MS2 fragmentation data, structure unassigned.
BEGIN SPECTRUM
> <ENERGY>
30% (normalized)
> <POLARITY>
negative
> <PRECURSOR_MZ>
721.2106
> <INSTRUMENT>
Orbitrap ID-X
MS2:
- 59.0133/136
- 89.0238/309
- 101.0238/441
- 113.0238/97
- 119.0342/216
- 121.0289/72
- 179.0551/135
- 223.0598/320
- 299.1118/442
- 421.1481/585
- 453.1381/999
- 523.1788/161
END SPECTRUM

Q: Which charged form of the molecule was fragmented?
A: [M+Cl]-
Q: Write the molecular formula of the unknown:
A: C31H42O17
Q: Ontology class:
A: Lipids and lipid-like molecules / Saccharolipids
Q: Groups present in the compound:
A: ester; phenol; alcohol; methoxy; glycoside; benzene ring
Q: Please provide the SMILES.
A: CC=C1C(OC2OC(CO)C(O)C(O)C2O)OC=C(C(=O)OC)C1CC(=O)OCC1OC(OCCc2ccc(O)cc2)C(O)C(O)C1O
Q: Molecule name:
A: Nuezhenide
